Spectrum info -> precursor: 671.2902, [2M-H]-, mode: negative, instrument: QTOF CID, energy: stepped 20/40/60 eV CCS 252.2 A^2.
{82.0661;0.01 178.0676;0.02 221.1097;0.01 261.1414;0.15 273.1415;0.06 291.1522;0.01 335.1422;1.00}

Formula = C17H21FN2O4
Fragments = 261.1414 C15H18FN2O-
Smiles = Cc1cc(F)ccc1C(=O)N1CCN(C2(C(=O)O)CCOC2)CC1
Name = 3-[4-(4-fluoro-2-methylbenzoyl)piperazin-1-yl]oxolane-3-carboxylic acid
